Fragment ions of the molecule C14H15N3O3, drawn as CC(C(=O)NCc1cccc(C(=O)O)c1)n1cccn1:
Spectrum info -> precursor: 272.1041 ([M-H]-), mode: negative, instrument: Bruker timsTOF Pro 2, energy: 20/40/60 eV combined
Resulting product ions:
strong (>30%): 67.031 [C3H3N2-] 138.067 [C6H8N3O-] 228.114 [C13H14N3O-] 272.105 [C14H14N3O3-]
medium (5-30%): 104.052 [C7H6N-] 132.044 [C8H6NO-] 160.076 [C10H10NO-]
